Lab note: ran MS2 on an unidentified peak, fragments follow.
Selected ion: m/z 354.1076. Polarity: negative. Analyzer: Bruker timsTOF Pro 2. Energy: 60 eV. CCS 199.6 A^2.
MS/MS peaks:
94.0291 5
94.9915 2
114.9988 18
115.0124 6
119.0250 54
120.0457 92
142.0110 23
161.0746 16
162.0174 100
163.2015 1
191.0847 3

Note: [M-H]- assumed; M = 354.1076 + 1.0073 = 355.1149 Da.
Mass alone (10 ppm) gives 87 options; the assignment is C16H16F3N3O3, error +1.4 ppm, RDBE 9.
Main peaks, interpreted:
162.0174 C6H3F3NO-, loss of C10H12N2O2
142.0110 C6H2F2NO-, loss of C10H13FN2O2
119.0250 C6H3N2O-, loss of C10H12F3NO2
94.0291 C5H4NO-, loss of C11H11F3N2O2
Bond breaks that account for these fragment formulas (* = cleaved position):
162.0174 *Oc1ccc(C(F)(F)F)cn1
119.0250 *NC(=O)c1ccc(*)nc1
94.0291 *c1ccc(O)nc1
What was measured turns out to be c1(OCC(C)(C)NC(=O)c2ccc(O)nc2)ccc(C(F)(F)F)cn1, i.e. C16H16F3N3O3.
